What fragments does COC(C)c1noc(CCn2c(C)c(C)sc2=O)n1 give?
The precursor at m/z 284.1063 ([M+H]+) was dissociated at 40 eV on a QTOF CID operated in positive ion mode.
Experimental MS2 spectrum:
mz=155.0824; y=7; ion=C7H11N2O2+ | mz=142.0327; y=5; ion=C6H8NOS+ | mz=130.0327; y=100; ion=C5H8NOS+ | mz=123.0565; y=44; ion=C6H7N2O+ | mz=114.0382; y=14; ion=C5H8NS+ | mz=101.0718; y=2; ion=C4H9N2O+ | mz=87.0273; y=5
